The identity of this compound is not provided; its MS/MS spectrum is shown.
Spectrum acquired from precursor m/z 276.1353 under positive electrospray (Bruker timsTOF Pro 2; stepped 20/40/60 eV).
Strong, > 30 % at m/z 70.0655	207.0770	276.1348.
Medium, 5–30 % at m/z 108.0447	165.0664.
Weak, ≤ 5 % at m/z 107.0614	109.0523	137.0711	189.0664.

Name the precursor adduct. [M+H]+. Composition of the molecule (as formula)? C14H17N3O3. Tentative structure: O=C(CC1CCCN1)Nc1ccc2c(c1)OCC(=O)N2.
